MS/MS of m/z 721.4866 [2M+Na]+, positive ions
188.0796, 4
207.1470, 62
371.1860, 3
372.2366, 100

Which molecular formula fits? C18H31N5O2
Note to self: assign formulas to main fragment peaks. 372.2366 C18H31N5NaO2+; 207.1470 C10H20N2NaO+; 188.0796 C8H11N3NaO+
Report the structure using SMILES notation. CC(C)(C)n1cc(NC(=O)N2CCCC(CN3CCOCC3)C2)cn1
Compound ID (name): (3S)-N-(1-tert-butyl-1H-pyrazol-4-yl)-3-[(morpholin-4-yl)methyl]piperidine-1-carboxamide
Instrument: Bruker timsTOF Pro 2
Energy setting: 60 eV
CCS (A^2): 271.4
